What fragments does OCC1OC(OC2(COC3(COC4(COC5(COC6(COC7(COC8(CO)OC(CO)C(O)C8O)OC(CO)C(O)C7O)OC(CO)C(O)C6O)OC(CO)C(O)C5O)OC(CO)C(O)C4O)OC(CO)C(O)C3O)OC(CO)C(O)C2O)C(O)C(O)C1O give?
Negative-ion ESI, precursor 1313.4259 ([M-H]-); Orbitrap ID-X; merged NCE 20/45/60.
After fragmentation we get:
s [> 30 %]: 179.055, 113.024, 101.024, 89.024, 71.013
